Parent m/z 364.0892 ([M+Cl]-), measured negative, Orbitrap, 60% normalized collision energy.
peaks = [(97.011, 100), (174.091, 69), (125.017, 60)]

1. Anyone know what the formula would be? C17H19N3O2S
2. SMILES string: c1(C)cc(NC(=O)CCC(=O)NN=Cc2cccs2)ccc1C
